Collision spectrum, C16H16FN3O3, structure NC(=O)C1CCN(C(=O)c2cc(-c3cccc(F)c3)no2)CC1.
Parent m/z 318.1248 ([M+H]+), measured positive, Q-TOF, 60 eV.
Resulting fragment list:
strong (>30%): 95.029 107.029 134.040 162.035
medium (5-30%): 74.015 75.023 84.081
weak (<5%): 83.029 108.024 123.036
CCS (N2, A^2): 176.5
